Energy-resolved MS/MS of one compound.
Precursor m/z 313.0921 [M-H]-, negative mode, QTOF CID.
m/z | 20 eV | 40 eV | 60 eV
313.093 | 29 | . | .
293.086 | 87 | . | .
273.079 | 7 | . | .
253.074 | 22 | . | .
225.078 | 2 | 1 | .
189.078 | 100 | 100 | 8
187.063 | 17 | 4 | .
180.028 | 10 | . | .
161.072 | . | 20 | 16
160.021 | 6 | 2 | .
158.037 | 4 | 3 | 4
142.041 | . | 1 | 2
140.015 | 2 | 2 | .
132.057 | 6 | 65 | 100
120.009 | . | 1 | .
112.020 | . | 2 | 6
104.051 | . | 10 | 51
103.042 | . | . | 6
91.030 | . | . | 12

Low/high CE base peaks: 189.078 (C9H9N4O-) / 132.057 (C7H6N3-).
Question: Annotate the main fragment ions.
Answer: 293.086 C13H11F2N4O2-, 253.074 C13H9N4O2-, 189.078 C9H9N4O-, 187.063 C9H7N4O-, 180.028 C6H5F3NO2-, 132.057 C7H6N3-, 104.051 C4H7FNO-
Question: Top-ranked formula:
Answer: C13H13F3N4O2
Question: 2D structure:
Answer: FC(F)(F)CCC(=O)NCC(=O)Nc1ccc2c[nH]nc2c1
Question: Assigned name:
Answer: 4,4,4-trifluoro-N-{[(2H-indazol-6-yl)carbamoyl]methyl}butanamide
